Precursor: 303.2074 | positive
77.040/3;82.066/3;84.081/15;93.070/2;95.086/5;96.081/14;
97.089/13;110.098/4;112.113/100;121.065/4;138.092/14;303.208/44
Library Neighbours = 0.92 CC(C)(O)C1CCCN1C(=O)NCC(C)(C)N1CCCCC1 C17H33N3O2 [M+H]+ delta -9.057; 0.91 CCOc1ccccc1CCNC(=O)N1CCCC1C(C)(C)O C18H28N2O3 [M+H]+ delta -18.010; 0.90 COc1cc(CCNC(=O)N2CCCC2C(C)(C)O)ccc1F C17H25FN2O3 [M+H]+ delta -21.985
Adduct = [M+H-H2O]+
Formula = C18H28N2O3
Precursor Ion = C18H27N2O2+
Groups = alcohol; urea; benzene ring; pyrrolidine
Name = N-[2-(3-ethoxyphenyl)ethyl]-2-(2-hydroxypropan-2-yl)pyrrolidine-1-carboxamide
Smiles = CCOc1cccc(CCNC(=O)N2CCCC2C(C)(C)O)c1
Instrument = Bruker timsTOF Pro 2
Collision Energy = 20/40/60 eV combined
Ccs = 169.5
